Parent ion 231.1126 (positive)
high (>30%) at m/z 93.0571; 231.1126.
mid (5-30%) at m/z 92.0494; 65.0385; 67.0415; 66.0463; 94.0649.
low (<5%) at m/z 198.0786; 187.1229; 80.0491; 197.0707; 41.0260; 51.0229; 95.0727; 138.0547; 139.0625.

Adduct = [M+H]+
Formula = C13H14N2O2
Fragments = 198.0786 C12H10N2O+; 187.1229 C12H15N2+; 94.0649 C6H8N+; 93.0571 C6H7N+; 92.0494 C6H6N+; 80.0491 C5H6N+
Smiles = Cc1cc(C(=O)O)c(C)n1Cc1ccncc1
Instrument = Orbitrap ID-X, MSn scans merged into one pseudo-MS2
Collision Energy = NCE 20/40/45/60 merged
